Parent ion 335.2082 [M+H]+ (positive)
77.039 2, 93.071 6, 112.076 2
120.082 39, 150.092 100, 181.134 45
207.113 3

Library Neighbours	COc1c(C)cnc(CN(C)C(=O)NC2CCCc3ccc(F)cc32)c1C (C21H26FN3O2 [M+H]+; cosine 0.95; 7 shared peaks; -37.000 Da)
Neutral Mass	334.2005
Formula	C17H26N4O3
Smiles	c1(OC)c(C)cnc(CN(C)C(=O)NC2CC(=O)N(CC)C2)c1C
Instrument	Bruker timsTOF Pro 2
Collision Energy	40 eV
Ccs	184.2
